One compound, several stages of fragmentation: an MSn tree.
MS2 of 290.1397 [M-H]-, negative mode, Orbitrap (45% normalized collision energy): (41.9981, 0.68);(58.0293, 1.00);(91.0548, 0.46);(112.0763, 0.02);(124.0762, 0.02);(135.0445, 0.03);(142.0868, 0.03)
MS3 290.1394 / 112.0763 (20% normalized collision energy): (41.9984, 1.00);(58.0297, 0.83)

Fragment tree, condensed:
C16H20NO4-, minus C10H10O3 gives C6H10NO-
FORMULA: C16H21NO4
SMILES: C(Cc1cccc(C(=O)O)c1)NC(=O)CC1CCCCO1
